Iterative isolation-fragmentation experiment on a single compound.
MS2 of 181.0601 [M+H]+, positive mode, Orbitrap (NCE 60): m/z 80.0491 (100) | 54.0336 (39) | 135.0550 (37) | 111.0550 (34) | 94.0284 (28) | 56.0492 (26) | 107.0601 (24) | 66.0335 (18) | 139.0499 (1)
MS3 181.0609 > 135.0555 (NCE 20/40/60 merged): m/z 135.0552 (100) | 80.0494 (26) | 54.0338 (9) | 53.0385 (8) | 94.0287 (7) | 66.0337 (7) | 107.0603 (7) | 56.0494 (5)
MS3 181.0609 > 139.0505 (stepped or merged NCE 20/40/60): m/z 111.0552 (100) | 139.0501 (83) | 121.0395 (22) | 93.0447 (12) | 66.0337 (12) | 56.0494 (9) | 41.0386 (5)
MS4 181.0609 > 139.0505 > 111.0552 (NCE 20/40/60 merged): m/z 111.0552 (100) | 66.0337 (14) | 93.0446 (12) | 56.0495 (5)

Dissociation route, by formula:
C8H9N2O3+ -(CH2O2)-> C7H7N2O+
C8H9N2O3+ -(C2H2O)-> C6H7N2O2+ -(CO)-> C5H7N2O+
{"formula": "C8H8N2O3", "smiles": "CC(=O)Nc1ccc(C(=O)O)nc1"}
